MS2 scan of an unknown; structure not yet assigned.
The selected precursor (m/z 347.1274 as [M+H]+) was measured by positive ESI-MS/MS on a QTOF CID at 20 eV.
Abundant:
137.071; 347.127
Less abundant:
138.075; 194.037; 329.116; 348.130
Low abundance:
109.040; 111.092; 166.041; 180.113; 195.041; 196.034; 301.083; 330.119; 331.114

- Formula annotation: C17H19ClN4O2
- Candidate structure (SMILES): CCn1nc(C)cc1C(=O)NC1CCN(c2cccc(Cl)c2)C1=O
